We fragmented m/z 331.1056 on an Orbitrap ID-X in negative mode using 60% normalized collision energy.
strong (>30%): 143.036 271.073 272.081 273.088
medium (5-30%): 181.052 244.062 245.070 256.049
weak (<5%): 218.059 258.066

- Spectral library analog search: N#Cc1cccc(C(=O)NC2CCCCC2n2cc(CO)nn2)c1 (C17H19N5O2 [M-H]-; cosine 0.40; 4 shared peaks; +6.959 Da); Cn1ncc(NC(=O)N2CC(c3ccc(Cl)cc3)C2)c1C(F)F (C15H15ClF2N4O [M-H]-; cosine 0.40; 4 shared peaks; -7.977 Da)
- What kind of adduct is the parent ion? [M-H]-
- Neutral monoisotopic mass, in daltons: 332.1134
- Empirical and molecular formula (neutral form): C16H12N8O
- Which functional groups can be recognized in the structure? benzene ring, pyridine, imidazole
- Deduced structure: Cc1nc2ccc(-n3c(-c4nonc4N)nc4cnccc43)cc2[nH]1
